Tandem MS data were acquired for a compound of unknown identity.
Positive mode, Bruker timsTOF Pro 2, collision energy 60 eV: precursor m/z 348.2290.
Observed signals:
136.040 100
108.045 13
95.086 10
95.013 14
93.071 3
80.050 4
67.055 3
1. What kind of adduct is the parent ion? [M+H]+
2. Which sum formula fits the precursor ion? C19H30N3O3+
3. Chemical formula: C19H29N3O3
4. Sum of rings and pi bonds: 7
5. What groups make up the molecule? amide; alcohol; tertiary amine; pyridine; piperidine
6. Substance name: N-{1-[(1-hydroxycyclohexyl)methyl]piperidin-4-yl}-1-methyl-6-oxo-1,6-dihydropyridine-3-carboxamide
7. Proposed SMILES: C1(O)(CN2CCC(NC(=O)c3ccc(=O)n(C)c3)CC2)CCCCC1
